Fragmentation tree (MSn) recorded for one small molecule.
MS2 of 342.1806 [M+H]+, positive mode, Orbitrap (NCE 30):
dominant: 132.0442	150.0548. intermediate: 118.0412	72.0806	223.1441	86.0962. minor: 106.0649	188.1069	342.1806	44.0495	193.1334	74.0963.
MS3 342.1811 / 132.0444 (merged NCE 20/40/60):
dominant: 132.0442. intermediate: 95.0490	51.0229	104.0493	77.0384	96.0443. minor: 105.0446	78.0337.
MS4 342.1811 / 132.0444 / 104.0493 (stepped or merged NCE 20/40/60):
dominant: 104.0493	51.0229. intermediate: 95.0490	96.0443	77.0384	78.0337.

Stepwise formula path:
C19H24N3O3+, minus C11H18N2O2 gives C8H6NO+, minus CO gives C7H6N+
- Deduce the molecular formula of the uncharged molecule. C19H23N3O3
- Identified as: Nexturastat A
- What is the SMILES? CCCCN(Cc1ccc(C(=O)NO)cc1)C(=O)Nc1ccccc1
